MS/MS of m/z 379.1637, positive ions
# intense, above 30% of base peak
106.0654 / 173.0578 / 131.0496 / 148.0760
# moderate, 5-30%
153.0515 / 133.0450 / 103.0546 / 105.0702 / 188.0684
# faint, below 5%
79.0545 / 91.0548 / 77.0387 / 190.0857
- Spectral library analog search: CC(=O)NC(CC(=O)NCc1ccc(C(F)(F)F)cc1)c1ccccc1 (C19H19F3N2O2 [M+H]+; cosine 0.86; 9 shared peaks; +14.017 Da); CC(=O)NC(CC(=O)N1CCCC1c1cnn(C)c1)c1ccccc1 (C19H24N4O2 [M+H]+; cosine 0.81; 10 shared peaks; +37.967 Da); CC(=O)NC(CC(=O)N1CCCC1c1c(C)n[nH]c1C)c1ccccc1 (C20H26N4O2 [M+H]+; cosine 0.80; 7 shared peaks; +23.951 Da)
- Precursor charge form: [M+H]+
- Elemental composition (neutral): C20H21F3N2O2
- Annotate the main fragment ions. 173.0578 C9H8F3+, 131.0496 C9H7O+, 106.0654 C7H8N+
- Can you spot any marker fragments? 91.0548 = benzyl/tropylium
- SMILES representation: CC(=O)NC(CC(=O)NC(C)c1cccc(C(F)(F)F)c1)c1ccccc1
- Instrument: Bruker timsTOF Pro 2
- Which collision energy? 40 eV
- Collision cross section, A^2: 191.6
